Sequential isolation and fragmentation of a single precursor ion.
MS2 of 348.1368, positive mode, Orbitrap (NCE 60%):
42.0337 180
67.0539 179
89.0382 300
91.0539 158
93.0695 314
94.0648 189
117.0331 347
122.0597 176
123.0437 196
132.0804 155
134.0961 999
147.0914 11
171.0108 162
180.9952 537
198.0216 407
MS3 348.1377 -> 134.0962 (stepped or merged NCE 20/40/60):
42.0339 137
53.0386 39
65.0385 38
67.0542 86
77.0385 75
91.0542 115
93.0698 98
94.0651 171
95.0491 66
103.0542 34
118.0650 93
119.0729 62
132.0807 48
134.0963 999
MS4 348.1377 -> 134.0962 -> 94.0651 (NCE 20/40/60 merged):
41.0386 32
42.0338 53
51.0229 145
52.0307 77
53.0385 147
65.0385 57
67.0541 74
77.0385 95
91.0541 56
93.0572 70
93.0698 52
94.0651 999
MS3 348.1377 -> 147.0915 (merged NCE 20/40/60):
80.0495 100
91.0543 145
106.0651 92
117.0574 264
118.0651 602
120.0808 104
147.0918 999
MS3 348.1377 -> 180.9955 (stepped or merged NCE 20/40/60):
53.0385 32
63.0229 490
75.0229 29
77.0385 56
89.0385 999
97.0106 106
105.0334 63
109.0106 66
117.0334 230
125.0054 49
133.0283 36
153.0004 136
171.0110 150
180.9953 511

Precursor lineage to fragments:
C17H22N3O3S+ -(C8H10N2O3S)-> C9H12N+ -(C3H4)-> C6H8N+
C17H22N3O3S+ -(C8H11NO3S)-> C9H11N2+
C17H22N3O3S+ -(C9H17N3)-> C8H5O3S+
1. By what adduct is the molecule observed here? [M+H]+
2. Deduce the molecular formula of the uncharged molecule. C17H21N3O3S
3. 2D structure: Cc1c(C(=O)N2CCCC2c2cccn2C)cccc1S(N)(=O)=O
